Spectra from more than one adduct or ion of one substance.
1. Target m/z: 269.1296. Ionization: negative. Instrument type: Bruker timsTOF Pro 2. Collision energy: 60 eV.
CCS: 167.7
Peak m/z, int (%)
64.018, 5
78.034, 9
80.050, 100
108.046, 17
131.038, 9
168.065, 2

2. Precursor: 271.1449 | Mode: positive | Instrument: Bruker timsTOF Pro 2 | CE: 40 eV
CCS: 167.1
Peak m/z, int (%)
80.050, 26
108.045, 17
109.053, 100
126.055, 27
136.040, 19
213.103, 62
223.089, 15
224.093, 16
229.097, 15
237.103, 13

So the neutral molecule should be 270.1369 from 269.1296 as [M-H]-; 270.1376 from 271.1449 as [M+H]+.
1. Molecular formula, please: C16H18N2O2
2. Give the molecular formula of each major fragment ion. from the [M-H]- precursor, 131.038 C8H5NO-, 108.046 C6H6NO-, 80.050 C5H6N-, 78.034 C5H4N-, 64.018 C4H2N-
3. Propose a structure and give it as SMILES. CCCc1ccccc1NC(=O)c1ccn(C)c(=O)c1
